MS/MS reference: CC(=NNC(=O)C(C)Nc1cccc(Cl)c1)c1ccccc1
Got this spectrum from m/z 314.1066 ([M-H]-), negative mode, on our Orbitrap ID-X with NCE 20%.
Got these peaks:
[126.0109,4%] <C6H5ClN->
[133.0764,10%] <C8H9N2->
[169.0764,5%] <C11H9N2->
[314.1064,100%] <C17H17ClN3O->
